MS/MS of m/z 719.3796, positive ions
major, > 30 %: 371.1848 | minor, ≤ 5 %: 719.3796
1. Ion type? [2M+Na]+
2. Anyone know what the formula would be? C21H24N4O
3. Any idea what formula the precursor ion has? C42H48N8NaO2+
4. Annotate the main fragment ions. 371.1848 C21H24N4NaO+
5. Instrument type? Bruker timsTOF Pro 2
6. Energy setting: 20/40/60 eV combined
7. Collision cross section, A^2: 274.9
